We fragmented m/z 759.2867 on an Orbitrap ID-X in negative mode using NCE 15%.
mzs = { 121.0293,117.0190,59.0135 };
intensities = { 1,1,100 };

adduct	[M+HCOO]-
formula	C37H46O14
diagnostic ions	59.0135 = acetate or sugar cross-ring ion
rdbe	15
class	Carboxylic acids and derivatives / Hexacarboxylic acids and derivatives
groups	ester, ketone, alcohol, benzene ring
smiles	CC(=O)OCC(=O)OC1C2C(OC(=O)c3ccccc3)C(C)CC2(O)C(OC(C)=O)C2(C)C3CC(C)(C)C(=O)C3CC1(OC(C)=O)C2OC(C)=O
reported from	Euphorbia paralias, Euphorbia segetalis
